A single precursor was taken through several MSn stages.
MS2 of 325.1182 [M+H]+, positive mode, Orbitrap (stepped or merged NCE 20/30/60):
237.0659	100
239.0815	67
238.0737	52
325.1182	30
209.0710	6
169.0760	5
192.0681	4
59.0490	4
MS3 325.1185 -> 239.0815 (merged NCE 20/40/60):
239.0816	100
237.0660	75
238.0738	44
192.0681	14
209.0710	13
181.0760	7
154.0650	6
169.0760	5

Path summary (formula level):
C18H17N2O4+ -(C4H6O2)-> C14H11N2O2+
{"formula": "C18H16N2O4", "smiles": "CC(C)(Oc1cc2c(cc1-c1cncc(C#N)c1)CCO2)C(=O)O"}
